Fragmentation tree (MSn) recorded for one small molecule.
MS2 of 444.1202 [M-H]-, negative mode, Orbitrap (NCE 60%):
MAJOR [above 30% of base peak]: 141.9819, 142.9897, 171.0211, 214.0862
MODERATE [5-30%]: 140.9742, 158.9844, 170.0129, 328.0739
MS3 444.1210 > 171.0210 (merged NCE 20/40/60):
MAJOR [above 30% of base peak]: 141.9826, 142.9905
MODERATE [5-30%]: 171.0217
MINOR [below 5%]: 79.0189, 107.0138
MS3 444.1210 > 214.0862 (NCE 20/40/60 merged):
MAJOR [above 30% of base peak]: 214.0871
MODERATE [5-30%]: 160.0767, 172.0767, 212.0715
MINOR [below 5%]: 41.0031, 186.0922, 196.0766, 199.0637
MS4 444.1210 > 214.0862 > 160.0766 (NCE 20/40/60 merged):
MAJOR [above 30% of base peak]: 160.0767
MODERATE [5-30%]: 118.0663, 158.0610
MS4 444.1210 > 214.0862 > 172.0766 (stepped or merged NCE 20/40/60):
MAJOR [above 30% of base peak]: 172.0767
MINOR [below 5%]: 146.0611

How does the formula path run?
C23H23ClNO6- -(C15H15NO4)-> C8H8ClO2-
{"formula": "C23H24ClNO6", "smiles": "O(CC(=O)O)c1c(Cl)cc(C2C3=C(CCCC3=O)NC3=C2C(=O)CCC3)cc1OCC"}
